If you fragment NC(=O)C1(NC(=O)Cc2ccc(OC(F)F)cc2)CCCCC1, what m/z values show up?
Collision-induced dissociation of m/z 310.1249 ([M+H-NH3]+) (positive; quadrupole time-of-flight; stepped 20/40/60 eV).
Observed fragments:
81.0699	8	C6H9+
98.0970	100	C6H12N+
107.0496	17	C7H7O+
157.0456	14	C8H7F2O+
282.1310	18	C15H18F2NO2+
CCS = 168.2
